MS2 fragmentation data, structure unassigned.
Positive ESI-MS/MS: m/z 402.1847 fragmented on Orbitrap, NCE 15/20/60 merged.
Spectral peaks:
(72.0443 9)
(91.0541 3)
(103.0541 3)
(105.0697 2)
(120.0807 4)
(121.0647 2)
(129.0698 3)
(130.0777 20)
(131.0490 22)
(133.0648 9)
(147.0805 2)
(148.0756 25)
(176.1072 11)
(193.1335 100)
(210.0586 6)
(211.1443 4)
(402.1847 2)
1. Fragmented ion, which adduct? [M+H]+
2. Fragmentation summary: 193.1335 C11H17N2O+; 148.0756 C9H10NO+; 131.0490 C9H7O+
3. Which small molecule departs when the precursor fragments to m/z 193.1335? C10H11NO2S
4. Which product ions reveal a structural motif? 91.0541 = benzyl/tropylium
5. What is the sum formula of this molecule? C21H27N3O3S
6. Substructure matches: amide; secondary amine; sulfonamide; benzene ring
7. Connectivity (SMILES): CN(C)C(=O)c1cccc(CCNC2CCCc3ccc(S(N)(=O)=O)cc32)c1
